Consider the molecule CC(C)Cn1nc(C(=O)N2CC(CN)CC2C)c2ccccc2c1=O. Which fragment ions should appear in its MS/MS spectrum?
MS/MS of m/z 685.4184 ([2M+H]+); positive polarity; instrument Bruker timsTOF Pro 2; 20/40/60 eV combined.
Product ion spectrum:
+++ (30-100%): m/z 343.2123 [C19H27N4O2+]
++ (5-30%): m/z 229.1019 / 270.1233 [C15H16N3O2+]
+ (0-5%): m/z 130.0295 [C8H4NO+] / 229.1083 [C12H13N4O+] / 231.1146 [C13H15N2O2+]
